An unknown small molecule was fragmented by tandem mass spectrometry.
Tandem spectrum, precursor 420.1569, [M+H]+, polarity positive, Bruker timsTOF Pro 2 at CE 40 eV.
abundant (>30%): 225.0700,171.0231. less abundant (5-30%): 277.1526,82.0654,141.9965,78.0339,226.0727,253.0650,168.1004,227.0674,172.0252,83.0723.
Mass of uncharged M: 419.1490
Calculated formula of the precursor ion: C18H25F3N3O3S+
For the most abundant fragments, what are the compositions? 277.1526 C13H20F3N2O+, 253.0650 C11H13N2O3S+, 168.1004 C7H13F3N+, 82.0654 C5H8N+, 78.0339 C5H4N+
m/z 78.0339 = C5H4N+
Loss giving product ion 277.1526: C5H5NO2S
Identify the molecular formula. C18H24F3N3O3S
From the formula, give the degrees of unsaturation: 7
Which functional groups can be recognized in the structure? amide, sulfonamide, pyridine, piperidine, trifluoromethyl
Deduced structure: C(F)(F)(F)C1CCC(NC(=O)C2CCN(S(=O)(=O)c3cccnc3)CC2)CC1
